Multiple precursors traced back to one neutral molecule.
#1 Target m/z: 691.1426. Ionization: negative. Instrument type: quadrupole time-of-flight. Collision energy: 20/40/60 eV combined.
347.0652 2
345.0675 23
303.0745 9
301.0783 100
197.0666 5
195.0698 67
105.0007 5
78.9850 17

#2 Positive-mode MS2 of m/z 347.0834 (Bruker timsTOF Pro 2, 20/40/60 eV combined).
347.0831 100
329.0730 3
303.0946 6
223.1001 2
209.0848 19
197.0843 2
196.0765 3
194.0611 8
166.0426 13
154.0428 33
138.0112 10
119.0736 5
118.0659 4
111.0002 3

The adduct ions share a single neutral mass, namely 346.0749 from 691.1426 as [2M-H]-; 346.0761 from 347.0834 as [M+H]+.
Formula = C14H19ClN2O4S
Fragments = from the [M+H]+ precursor, 303.0946 C13H20ClN2O2S+, 166.0426 C9H9ClN+, 154.0428 C8H9ClN+, 138.0112 C7H5ClN+, 119.0736 C8H9N+
Smiles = O=C(O)CS(=O)(=O)CCN1CCN(c2ccc(Cl)cc2)CC1
